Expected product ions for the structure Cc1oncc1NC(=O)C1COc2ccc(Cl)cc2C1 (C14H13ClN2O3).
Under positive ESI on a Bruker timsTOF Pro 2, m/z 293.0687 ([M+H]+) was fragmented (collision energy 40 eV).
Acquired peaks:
mz,intensity,formula
77.0393,6,C6H5+
103.0551,67,C8H7+
125.0155,3,C7H6Cl+
131.0495,11,C9H7O+
132.0577,45,
136.0398,7,C7H6NO2+
139.0314,100,C8H8Cl+
141.0118,2,C7H6ClO+
149.0173,3,C9H6Cl+
167.0266,49,C9H8ClO+
CCS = 245.6
